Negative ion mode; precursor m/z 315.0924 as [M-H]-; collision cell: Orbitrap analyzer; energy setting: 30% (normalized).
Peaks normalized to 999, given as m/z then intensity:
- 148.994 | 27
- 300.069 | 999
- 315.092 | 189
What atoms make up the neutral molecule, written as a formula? C15H16N4O2S
Major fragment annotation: 300.069 C14H12N4O2S-
Structure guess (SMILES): CCn1nc(C)cc1C(=O)Nc1nc2ccc(OC)cc2s1
Known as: 1-ethyl-N-(6-methoxy-1,3-benzothiazol-2-yl)-3-methyl-1H-pyrazole-5-carboxamide
